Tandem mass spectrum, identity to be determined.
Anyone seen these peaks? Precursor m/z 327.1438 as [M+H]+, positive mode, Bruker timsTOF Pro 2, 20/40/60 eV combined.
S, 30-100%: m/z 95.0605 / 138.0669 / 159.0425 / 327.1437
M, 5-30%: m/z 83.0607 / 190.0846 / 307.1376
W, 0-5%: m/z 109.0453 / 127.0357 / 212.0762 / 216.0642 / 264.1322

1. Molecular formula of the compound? C15H17F3N4O
2. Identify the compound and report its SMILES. FC(F)(F)c1ccc(CN(C)C(=O)NCc2ccnn2C)cc1
